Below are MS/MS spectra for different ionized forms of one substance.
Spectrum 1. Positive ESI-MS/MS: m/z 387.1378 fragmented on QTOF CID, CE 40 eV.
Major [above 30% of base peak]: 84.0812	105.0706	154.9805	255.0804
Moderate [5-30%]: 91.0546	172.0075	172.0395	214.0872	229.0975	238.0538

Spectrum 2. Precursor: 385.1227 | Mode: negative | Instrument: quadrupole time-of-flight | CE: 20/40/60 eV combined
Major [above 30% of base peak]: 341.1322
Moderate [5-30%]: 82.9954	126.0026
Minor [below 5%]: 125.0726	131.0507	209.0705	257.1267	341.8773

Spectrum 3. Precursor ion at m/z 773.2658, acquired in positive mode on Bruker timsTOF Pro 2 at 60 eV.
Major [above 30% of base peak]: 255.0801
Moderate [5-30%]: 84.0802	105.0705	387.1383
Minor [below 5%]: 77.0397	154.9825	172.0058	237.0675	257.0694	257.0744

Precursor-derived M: 386.1305 from 387.1378 as [M+H]+; 386.1300 from 385.1227 as [M-H]-; 386.1293 from 773.2658 as [2M+H]+.
MolecularFormula:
C20H22N2O4S
Propose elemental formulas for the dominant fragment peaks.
from the [M-H]- precursor, 341.1322 C19H21N2O2S-, 126.0026 C5H4NOS-, 125.0726 C6H9N2O-, 82.9954 C4H3S-
Structure, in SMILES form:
O=C(O)c1ccc(C(=O)NC2CCN(C(=O)CCc3ccccc3)CC2)s1
What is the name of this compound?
5-{[1-(3-phenylpropanoyl)piperidin-4-yl]carbamoyl}thiophene-2-carboxylic acid
